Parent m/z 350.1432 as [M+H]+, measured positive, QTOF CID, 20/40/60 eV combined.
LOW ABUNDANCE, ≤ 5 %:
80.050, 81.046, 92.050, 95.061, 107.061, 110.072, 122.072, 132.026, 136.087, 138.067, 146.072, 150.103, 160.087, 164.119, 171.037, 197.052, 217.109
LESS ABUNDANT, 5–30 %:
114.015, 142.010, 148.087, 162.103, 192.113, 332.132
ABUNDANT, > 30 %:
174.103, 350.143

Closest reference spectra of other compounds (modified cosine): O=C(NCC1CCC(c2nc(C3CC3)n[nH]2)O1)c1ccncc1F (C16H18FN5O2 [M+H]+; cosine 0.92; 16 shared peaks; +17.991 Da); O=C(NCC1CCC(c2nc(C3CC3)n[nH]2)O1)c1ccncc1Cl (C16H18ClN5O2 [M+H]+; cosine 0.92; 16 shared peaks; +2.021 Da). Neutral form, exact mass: 349.1350. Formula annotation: C16H17F2N5O2. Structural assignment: O=C(NCC1CCC(c2nc(C3CC3)n[nH]2)O1)c1ncc(F)cc1F. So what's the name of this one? N-{[(2R,5S)-5-(3-cyclopropyl-1H-1,2,4-triazol-5-yl)oxolan-2-yl]methyl}-3,5-difluoropyridine-2-carboxamide.
